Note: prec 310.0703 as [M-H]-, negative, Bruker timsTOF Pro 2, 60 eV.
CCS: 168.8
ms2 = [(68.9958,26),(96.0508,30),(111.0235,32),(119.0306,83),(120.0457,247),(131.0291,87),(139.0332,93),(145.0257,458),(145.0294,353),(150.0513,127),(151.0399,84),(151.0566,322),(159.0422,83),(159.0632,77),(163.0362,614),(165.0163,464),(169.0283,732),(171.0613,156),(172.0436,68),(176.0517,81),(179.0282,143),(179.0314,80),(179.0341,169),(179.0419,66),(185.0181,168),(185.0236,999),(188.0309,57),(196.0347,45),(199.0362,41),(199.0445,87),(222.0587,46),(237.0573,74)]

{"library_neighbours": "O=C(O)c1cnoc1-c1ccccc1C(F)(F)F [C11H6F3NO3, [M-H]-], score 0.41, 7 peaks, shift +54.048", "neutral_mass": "311.0769", "candidate_formulas": "C10H18FN3O3S2 (+0.7 ppm), C15H12F3NO3 (+2.1 ppm), C9H14FN3O8 (+3.5 ppm), C21H10FNO (+9.4 ppm), C14H18NO3PS (+9.9 ppm); 62 CHNOPSFCl formulas within 10 ppm", "formula": "C15H12F3NO3", "groups": "carboxylic acid; amide; benzene ring; trifluoromethyl; alkyne", "smiles": "C(=O)(O)C1CC1C(=O)NCC#Cc1ccc(C(F)(F)F)cc1", "name": "2-({3-[4-(trifluoromethyl)phenyl]prop-2-yn-1-yl}carbamoyl)cyclopropane-1-carboxylic acid"}
